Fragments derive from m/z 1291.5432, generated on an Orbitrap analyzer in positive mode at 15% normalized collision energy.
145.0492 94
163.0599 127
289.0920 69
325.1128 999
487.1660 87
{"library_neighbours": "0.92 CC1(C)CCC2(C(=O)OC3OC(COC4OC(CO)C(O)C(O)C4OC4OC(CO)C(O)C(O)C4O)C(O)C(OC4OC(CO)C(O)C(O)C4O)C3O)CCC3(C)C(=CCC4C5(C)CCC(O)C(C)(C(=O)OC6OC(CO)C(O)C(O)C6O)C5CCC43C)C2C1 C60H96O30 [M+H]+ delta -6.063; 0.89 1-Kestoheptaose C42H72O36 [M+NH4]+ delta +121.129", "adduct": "[M+H]+", "formula": "C56H90O33", "fragments": "487.1660 C18H31O15+, 163.0599 C6H11O5+, 145.0492 C6H9O4+", "smiles": "C1CC2C3(CCC4C(C)(C(=O)OC5OC(CO)C(O)C(OC6OC(CO)C(O)C(O)C6O)C5OC5OC(CO)C(O)C(O)C5O)CCCC24C)CC(=C)C1(OC1OC(CO)C(O)C(OC2OC(CO)C(O)C(O)C2O)C1OC1OC(CO)C(O)C(O)C1O)C3", "name": "Rebaudioside m"}
